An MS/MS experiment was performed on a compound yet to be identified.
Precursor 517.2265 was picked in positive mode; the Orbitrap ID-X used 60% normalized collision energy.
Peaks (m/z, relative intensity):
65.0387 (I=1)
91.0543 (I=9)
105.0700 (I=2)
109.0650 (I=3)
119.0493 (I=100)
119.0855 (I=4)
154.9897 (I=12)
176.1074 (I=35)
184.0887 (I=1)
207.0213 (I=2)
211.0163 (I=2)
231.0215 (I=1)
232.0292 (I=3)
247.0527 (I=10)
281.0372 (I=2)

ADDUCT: [M+H]+
NEUTRAL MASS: 516.2180
FRAGMENTS: 247.0527 C14H12ClO2+; 176.1074 C11H14NO+; 119.0493 C8H7O+; 91.0543 C7H7+
FORMULA: C31H33ClN2O3
RDBE: 16
CLASS: Homoisoflavonoids / Homoisoflavones
GROUPS: amide; primary amine; benzene ring; aryl chloride
SMILES: Cc1ccc(C(=O)N(CCCN)C(c2oc3cc(Cl)ccc3c(=O)c2Cc2ccccc2)C(C)C)cc1
